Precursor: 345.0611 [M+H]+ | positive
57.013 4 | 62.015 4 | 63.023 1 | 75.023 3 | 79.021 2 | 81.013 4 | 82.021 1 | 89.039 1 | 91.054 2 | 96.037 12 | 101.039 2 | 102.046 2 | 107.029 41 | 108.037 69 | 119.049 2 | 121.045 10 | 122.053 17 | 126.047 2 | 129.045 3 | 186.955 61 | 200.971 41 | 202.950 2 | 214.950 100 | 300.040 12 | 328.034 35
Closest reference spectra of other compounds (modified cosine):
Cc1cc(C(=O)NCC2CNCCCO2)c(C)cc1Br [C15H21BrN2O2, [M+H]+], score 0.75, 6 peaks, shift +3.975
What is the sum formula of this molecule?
C14H18BrFN2O2
Fragmentation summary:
328.034 C14H16BrFNO2+; 214.950 C8H5BrFO+; 186.955 C7H5BrF+; 108.037 C7H5F+; 107.029 C7H4F+
Connectivity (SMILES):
Cc1c(Br)cc(F)cc1C(=O)N(CC(N)=O)CC(C)C
Name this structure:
2-[1-(3-bromo-5-fluoro-2-methylphenyl)-N-(2-methylpropyl)formamido]acetamide
MS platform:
Orbitrap ID-X, MSn scans merged into one pseudo-MS2
Energy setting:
NCE 15/20/40/60 merged
